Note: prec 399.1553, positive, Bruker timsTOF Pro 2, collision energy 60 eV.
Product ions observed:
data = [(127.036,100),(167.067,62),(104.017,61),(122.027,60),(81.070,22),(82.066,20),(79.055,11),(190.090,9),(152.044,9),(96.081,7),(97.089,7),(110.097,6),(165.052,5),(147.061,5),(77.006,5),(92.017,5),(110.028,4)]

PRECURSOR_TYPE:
[M+H]+
MolecularFormula:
C19H24F2N2O3S
Tentative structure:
O=C(NC1CCCc2c(F)cc(F)cc21)N1CCC2(CCC2)S(=O)(=O)CC1
